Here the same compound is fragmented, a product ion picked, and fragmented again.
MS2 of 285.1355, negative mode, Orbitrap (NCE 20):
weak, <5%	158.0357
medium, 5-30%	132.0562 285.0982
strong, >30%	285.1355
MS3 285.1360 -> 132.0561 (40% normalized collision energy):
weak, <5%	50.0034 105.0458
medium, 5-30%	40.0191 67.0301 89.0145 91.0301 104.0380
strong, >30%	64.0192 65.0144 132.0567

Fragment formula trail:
C15H17N4O2- -(C8H11NO2)-> C7H6N3-
Q: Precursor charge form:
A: [M-H]-
Q: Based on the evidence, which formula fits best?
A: C15H18N4O2
Q: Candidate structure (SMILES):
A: CC1(C)OCC2CC21NC(=O)c1cnn2ccc(N)cc12
